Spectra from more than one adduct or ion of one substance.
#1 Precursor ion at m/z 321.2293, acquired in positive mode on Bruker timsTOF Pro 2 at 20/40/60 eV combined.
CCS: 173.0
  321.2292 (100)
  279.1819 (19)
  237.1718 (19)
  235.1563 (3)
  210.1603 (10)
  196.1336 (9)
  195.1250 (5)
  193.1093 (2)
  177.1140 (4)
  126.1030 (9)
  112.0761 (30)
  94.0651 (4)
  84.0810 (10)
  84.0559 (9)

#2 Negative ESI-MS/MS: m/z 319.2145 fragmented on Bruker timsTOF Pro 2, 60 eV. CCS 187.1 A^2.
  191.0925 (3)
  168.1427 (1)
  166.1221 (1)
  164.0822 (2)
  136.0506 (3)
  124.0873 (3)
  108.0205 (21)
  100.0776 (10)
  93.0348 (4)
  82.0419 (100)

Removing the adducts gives 320.2220 from 321.2293 as [M+H]+; 320.2218 from 319.2145 as [M-H]-.
Which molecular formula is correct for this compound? C17H28N4O2
Label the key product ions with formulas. from the [M+H]+ precursor, 279.1819 C14H23N4O2+, 237.1718 C12H21N4O+, 210.1603 C11H20N3O+, 112.0761 C6H10NO+, 84.0810 C5H10N+
Structure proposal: CC(C)n1nccc1NC(=O)C1CCN(C(=O)C(C)(C)C)CC1
